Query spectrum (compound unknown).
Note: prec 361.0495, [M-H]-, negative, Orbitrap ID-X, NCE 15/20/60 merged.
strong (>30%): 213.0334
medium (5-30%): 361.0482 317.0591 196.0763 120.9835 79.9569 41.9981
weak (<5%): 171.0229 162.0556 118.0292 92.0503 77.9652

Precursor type [M-H]-; M(neutral) = 361.0495 + 1.0073 = 362.0568 Da.
Within 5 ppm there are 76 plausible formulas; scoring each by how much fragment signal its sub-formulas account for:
C10H12F5N4O3P +0.2 ppm, 90%
C14H16F2N2O3S2 -0.7 ppm, 100%
C11H15ClN6O4S +1.0 ppm, 100%
C10H13ClFN8O2P -1.1 ppm, 90%
C16H14N2O6S -1.3 ppm, 100%
Coverage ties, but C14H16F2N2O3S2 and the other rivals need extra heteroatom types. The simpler C16H14N2O6S is right (-1.3 ppm; RDBE 11).
Top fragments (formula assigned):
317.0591 C15H13N2O4S-, loss of carbon dioxide (CO2)
213.0334 C8H9N2O3S-, loss of C8H4O3
196.0763 C13H10NO-, loss of C3H3NO5S
120.9835 C2H3NO3S-, loss of C14H10NO3
79.9569 O3S-, loss of C16H13N2O3
77.9652 NO2S-, loss of C16H13NO4
41.9981 CNO-, loss of C15H13NO5S; cyanate
Interpreted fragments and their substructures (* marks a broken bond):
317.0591 *c1ccccc1C(=O)Nc1ccc(S(=O)(=O)NC(C)=O)cc1
213.0334 *Nc1ccc(S(=O)(=O)NC(C)=O)cc1
196.0763 *c1ccc(NC(=O)c2ccccc2*)cc1
120.9835 *S(=O)(=O)NC(C)=O
Likely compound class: Benzene and substituted derivatives / Anilides
Here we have Phthalylsulfacetamide, C16H14N2O6S, whose SMILES is CC(=O)NS(=O)(=O)c1ccc(NC(=O)c2ccccc2C(=O)O)cc1.
